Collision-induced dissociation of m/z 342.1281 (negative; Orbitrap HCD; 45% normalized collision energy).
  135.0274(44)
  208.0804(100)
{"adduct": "[M-H]-", "formula": "C18H21N3O2S", "fragments": "208.0804 C11H14NOS-; 135.0274 C8H7S-", "smiles": "CN(C)C(=O)c1cc2c(s1)CCC(C(=O)NCc1ccncc1)C2", "name": "N2,N2-DIMETHYL-N5-[(PYRIDIN-4-YL)METHYL]-4,5,6,7-TETRAHYDRO-1-BENZOTHIOPHENE-2,5-DICARBOXAMIDE"}
